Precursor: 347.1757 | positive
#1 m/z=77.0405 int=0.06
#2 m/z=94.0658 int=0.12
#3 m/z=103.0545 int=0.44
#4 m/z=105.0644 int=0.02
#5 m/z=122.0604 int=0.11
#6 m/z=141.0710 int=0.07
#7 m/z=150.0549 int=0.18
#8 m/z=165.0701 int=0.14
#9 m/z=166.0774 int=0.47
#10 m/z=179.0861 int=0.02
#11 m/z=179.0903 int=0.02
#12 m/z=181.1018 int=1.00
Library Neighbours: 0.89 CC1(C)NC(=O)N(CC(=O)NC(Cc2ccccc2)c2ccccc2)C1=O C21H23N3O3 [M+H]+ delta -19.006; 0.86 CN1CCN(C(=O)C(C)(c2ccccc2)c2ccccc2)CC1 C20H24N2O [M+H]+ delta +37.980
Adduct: [M+H]+
Candidate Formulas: C22H22N2O2 (+0.9 ppm), C15H22N8S (-1.1 ppm), C14H26F4N2OS (-5.1 ppm); 55 CHNOPSFCl formulas within 10 ppm
Formula: C22H22N2O2
Fragments: 181.1018 C14H13+; 166.0774 C13H10+; 103.0545 C8H7+
Diagnostic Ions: 77.0405 = phenyl
Rdbe: 13
Name: N-(1,1-diphenylethyl)-2-(4-methyl-2-oxo-1,2-dihydropyridin-1-yl)acetamide
Smiles: Cc1ccn(CC(=O)NC(C)(c2ccccc2)c2ccccc2)c(=O)c1
Instrument: Bruker timsTOF Pro 2
Collision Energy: 40 eV
Ccs: 268.3
